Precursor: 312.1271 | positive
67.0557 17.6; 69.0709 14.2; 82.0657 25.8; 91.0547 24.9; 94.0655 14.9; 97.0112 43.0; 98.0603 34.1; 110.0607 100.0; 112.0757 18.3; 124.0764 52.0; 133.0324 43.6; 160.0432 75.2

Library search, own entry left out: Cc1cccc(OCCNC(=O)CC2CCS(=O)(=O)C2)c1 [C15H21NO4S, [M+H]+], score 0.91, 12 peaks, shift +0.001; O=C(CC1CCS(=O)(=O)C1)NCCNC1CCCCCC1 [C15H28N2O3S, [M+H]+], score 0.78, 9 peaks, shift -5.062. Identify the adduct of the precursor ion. [M+H]+. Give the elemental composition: C15H21NO4S. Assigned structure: Cc1ccc(OCCNC(=O)CC2CCS(=O)(=O)C2)cc1. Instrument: Bruker timsTOF Pro 2. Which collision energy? 60 eV. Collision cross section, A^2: 176.2.
